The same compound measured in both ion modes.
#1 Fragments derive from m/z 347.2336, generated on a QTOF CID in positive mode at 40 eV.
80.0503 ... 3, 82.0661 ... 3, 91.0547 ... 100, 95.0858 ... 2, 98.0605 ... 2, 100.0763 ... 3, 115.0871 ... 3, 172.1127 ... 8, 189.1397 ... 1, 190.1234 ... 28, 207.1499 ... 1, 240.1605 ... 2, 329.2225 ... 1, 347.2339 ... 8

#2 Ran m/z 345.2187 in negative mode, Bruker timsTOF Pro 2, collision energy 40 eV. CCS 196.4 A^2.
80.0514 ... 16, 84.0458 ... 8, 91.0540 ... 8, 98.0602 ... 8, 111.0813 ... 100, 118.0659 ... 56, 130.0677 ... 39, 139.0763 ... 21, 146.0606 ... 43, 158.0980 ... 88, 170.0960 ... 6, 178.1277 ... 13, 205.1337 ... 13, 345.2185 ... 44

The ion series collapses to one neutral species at 346.2263 from 347.2336 as [M+H]+; 346.2260 from 345.2187 as [M-H]-.
Formula: C20H30N2O3
Fragments: from the [M+H]+ precursor, 190.1234 C12H16NO+; 172.1127 C12H14N+; 115.0871 C5H11N2O+; 91.0547 C7H7+; 80.0503 C5H6N+
Smiles: O=C(NCC1CC(O)CN1Cc1ccccc1)C(O)C1CCCCC1
